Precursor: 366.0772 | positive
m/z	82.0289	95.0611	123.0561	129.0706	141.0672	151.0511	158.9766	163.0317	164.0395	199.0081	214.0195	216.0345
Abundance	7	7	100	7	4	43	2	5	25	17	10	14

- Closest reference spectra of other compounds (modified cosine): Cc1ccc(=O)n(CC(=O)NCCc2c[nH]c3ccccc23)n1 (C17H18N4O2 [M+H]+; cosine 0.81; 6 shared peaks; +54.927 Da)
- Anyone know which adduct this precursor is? [M+H]+
- Molecular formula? C17H17Cl2N3O2
- What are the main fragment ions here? 216.0345 C10H12Cl2N+; 199.0081 C10H9Cl2+; 164.0395 C10H9Cl+; 151.0511 C7H7N2O2+; 123.0561 C6H7N2O+
- Resolved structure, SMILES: Cc1nc(C(=O)N2CCc3cc(Cl)c(Cl)cc3C2C)c(=O)[nH]c1C
- Name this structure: 3-(6,7-dichloro-1-methyl-1,2,3,4-tetrahydroisoquinoline-2-carbonyl)-5,6-dimethyl-1,2-dihydropyrazin-2-one
- MS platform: Bruker timsTOF Pro 2
- CE: 40 eV
- Collision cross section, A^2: 186.2
